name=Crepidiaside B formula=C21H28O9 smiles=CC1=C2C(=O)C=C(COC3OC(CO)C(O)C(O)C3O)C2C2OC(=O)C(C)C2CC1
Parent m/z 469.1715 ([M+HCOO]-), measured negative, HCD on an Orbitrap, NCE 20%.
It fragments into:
469.1690 : 3; 423.1637 : 100; 261.1120 : 15; 243.1016 : 9; 199.1124 : 22; 179.0560 : 11; 161.0456 : 3; 143.0350 : 5; 131.0350 : 3; 119.0350 : 15; 113.0245 : 8; 101.0245 : 15; 89.0244 : 25; 71.0138 : 10; 59.0137 : 14; 44.9980 : 86
